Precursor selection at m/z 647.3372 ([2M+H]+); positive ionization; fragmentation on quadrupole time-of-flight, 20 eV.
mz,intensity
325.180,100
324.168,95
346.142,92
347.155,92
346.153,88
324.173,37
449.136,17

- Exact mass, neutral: 323.1634
- Formula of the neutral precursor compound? C19H21N3O2
- What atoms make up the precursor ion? C38H43N6O4+
- Sum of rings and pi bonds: 11
